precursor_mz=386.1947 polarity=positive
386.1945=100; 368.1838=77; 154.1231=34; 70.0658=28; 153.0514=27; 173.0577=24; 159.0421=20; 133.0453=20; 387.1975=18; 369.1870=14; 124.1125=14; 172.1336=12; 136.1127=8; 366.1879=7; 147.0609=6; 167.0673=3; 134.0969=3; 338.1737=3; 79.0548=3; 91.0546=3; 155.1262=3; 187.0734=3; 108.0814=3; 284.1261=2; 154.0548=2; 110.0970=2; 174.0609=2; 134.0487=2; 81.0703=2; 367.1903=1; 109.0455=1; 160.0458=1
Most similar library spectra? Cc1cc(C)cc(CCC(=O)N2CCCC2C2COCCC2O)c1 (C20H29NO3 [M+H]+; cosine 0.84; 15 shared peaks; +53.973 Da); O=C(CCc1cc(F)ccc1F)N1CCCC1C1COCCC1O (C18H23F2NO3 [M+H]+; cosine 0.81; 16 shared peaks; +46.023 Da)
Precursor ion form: [M+H]+
Formula: C20H26F3NO3
Diagnostic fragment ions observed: 70.0658 = pyrrolinium (proline/pyrrolidine immonium)
Functional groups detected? amide, alcohol, benzene ring, pyrrolidine, trifluoromethyl
Molecular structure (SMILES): c1(C(F)(F)F)ccccc1C(C)CC(=O)N1CCCC1C1COCCC1O
Which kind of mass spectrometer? Bruker timsTOF Pro 2
Which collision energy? stepped 20/40/60 eV
Collision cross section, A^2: 180.7
